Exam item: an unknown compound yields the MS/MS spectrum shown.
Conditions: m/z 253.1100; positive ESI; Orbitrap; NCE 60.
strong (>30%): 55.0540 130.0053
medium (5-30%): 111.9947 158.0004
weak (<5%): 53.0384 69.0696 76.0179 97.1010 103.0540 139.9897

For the [M+H]+ case the neutral comes to 253.1100 - 1.0073 = 252.1027 Da.
Elemental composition C13H17ClN2O (-0.9 ppm, RDBE 6), picked from 7 formulas within 5 ppm.
Identify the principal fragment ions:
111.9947 C5H3ClN+, loss of C8H15NO
69.0696 C5H9+, loss of C8H9ClN2O
55.0540 C4H7+, loss of C9H11ClN2O
Each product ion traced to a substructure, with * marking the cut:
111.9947 *c1ncccc1Cl
69.0696 *C1CCCC1
55.0540 *CCCC*
Confirmed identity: 3-chloro-N-(1-cyclopentylethyl)pyridine-2-carboxamide, C13H17ClN2O, CC(NC(=O)c1ncccc1Cl)C1CCCC1
Positional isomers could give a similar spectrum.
